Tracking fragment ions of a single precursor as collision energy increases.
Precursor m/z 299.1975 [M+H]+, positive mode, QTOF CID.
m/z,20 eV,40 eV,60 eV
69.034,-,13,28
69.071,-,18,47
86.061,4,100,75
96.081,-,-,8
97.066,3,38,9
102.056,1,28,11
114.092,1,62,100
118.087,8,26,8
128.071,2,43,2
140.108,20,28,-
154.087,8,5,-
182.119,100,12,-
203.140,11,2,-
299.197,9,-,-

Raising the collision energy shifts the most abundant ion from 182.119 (C10H16NO2+) to 114.092 (C6H12NO+).
Give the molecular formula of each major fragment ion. 203.140 C9H19N2O3+, 182.119 C10H16NO2+, 140.108 C8H14NO+, 128.071 C6H10NO2+, 118.087 C5H12NO2+, 114.092 C6H12NO+, 102.056 C4H8NO2+, 97.066 C6H9O+
Composition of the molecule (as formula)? C15H26N2O4
Compound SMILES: COC(=O)CC(C)NC(=O)CC(C)NC(=O)C1CCCC1
Name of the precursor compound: methyl 3-[3-(cyclopentylformamido)butanamido]butanoate
